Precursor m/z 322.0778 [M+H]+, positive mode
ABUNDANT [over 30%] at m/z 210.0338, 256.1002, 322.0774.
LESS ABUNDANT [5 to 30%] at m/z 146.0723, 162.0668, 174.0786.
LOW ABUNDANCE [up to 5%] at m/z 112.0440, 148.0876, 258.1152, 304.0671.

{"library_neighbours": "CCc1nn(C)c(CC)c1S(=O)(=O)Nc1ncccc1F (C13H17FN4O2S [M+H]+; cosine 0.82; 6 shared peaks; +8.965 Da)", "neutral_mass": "321.0696", "candidate_formulas": "C15H16ClN3OS (+0.8 ppm), C13H12FN5O2S (+3.0 ppm), C12H14ClF2N3O3 (+4.2 ppm), C8H12F5N5OS (+7.0 ppm); 73 CHNOPSFCl formulas within 10 ppm", "formula": "C13H12FN5O2S", "smiles": "Cc1nn(C)c2ncc(S(=O)(=O)Nc3ccc(F)cn3)cc12", "instrument": "Bruker timsTOF Pro 2", "collision_energy": "20 eV"}
